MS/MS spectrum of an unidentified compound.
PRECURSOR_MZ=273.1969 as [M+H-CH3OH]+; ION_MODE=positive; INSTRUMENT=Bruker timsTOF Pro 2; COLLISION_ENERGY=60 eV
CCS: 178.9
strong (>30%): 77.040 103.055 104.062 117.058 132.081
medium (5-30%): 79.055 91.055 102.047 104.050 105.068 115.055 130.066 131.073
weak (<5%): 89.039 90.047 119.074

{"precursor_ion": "C17H25N2O+", "formula": "C18H28N2O2", "groups": "amide, methoxy, aniline nitrogen, benzene ring", "name": "2-{[3-(1-methoxyethyl)phenyl]amino}-N-(2-methylcyclohexyl)acetamide", "smiles": "COC(C)c1cccc(NCC(=O)NC2CCCCC2C)c1"}
